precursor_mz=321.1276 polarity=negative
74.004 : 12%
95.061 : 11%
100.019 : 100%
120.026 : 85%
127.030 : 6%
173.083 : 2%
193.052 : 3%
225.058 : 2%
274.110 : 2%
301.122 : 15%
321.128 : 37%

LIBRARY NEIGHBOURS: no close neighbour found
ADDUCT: [M-H]-
FORMULA: C17H15FN6
PRECURSOR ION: C17H14FN6-
FRAGMENTS: 301.122 C17H13N6-, 127.030 C8H3N2-, 120.026 C7H3FN-, 100.019 C7H2N-, 95.061 C5H7N2-
RDBE: 13
SMILES: c1(-n2nc(C)cc2C)cncc(NCc2ccc(C#N)cc2F)n1
INSTRUMENT: Bruker timsTOF Pro 2
COLLISION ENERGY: 20/40/60 eV combined
CCS: 178.4
